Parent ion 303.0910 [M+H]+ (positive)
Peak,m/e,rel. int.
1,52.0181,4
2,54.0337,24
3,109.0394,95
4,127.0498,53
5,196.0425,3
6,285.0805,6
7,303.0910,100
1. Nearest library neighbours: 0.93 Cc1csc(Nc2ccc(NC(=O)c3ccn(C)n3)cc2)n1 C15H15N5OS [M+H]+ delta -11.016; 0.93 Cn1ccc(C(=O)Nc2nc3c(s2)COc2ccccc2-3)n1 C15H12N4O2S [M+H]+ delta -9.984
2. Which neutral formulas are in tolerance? C14H14N4O2S (-0.1 ppm), C8H13F3N4O5 (-0.3 ppm), C11H18ClF3N2S (+2.0 ppm), C22H10N2 (-2.2 ppm), C9H15ClN8S (+2.8 ppm); 26 CHNOPSFCl formulas within 5 ppm
3. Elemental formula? C14H14N4O2S
4. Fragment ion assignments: 285.0805 C14H13N4OS+, 109.0394 C5H5N2O+, 52.0181 C3H2N+
5. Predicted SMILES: COc1ccc(C)c2sc(NC(=O)c3ccn(C)n3)nc12
6. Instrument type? Orbitrap ID-X, MSn scans merged into one pseudo-MS2
7. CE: merged NCE 20/30/40/60
